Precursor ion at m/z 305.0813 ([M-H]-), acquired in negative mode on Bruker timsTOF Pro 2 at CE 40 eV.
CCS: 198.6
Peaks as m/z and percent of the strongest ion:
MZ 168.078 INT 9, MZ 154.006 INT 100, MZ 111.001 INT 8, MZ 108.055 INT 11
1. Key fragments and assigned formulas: 154.006 C7H5ClNO-; 111.001 C6H4Cl-; 108.055 C5H6N3-
2. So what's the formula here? C14H15ClN4O2
3. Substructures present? amide, benzene ring, aryl chloride
4. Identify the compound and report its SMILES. O=C(NCc1nnc(C2CCOC2)[nH]1)c1cccc(Cl)c1
5. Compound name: 3-chloro-N-{[5-(oxolan-3-yl)-4H-1,2,4-triazol-3-yl]methyl}benzamide
